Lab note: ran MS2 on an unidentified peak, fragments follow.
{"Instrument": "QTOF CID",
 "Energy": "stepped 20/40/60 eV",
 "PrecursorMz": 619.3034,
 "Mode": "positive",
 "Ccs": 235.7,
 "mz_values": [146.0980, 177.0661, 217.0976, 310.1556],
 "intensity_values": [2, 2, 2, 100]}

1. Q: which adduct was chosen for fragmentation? [2M+H]+
2. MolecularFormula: C18H19N3O2
3. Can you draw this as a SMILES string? COc1ccc2oc(N3CCC(Cc4ccncc4)C3)nc2c1
